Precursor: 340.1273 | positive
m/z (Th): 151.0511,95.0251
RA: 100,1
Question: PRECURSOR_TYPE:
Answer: [M+H]+
Question: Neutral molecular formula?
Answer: C16H16F3N3O2
Question: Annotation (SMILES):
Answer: CCN(C(=O)c1cc2n(n1)CCCO2)c1ccc(C(F)(F)F)cc1
Question: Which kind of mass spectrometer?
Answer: Bruker timsTOF Pro 2
Question: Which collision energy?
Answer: 40 eV
Question: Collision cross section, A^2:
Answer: 173.7
